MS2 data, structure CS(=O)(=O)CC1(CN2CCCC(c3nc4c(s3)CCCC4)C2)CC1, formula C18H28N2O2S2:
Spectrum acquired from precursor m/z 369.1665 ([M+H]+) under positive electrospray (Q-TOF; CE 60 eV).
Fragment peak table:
166.0692: 100
194.1000: 73
81.0007: 22
152.0531: 21
154.0685: 21
67.0544: 21
192.0845: 19
206.0996: 16
